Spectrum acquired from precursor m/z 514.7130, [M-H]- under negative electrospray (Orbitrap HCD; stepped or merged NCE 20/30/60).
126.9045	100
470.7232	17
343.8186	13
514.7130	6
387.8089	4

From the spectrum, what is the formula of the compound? C7H3I3O3
What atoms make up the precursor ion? C7H2I3O3-
Main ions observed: 470.7232 C6H2I3O-; 387.8089 C7H2I2O3-; 343.8186 C6H2I2O-; 126.9045 I-
Equivalents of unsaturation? 5
Class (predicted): Benzene and substituted derivatives / Benzoic acids and derivatives
Compound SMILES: O=C(O)c1c(I)cc(I)c(O)c1I
Which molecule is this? 3-Hydroxy-2,4,6-triiodobenzoic acid
